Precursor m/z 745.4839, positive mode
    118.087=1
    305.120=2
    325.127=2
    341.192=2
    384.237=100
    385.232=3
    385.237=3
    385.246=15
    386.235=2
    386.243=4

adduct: [2M+Na]+
formula: C19H31N5O2
fragments: 384.237 C19H31N5NaO2+
smiles: CN(C)c1noc(CN2CCCC2C(=O)N2CCCC2C2CCCC2)n1
instrument: Bruker timsTOF Pro 2
collision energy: 40 eV
ccs: 263.0
